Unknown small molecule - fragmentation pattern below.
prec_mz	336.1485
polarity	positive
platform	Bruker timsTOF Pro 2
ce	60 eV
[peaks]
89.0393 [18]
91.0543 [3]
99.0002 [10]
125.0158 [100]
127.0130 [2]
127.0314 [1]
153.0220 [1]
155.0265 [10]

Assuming [M+H]+, subtracting the adduct gives 336.1485 - 1.0073 = 335.1412 Da for the neutral.
Formula: C17H22ClN3O2, +3.5 ppm, RDBE 8 (one of 46 candidates at 10 ppm).
Breaking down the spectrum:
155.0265 C8H8ClO+, loss of C9H15N3O
125.0158 C7H6Cl+, loss of C10H17N3O2; chlorobenzyl
99.0002 C5H4Cl+, loss of C12H19N3O2
89.0393 C7H5+, loss of C10H18ClN3O2
The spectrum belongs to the C17H22ClN3O2 compound C1CC(c2noc(C(C)C)n2)N(Cc2ccc(Cl)cc2OC)C1.
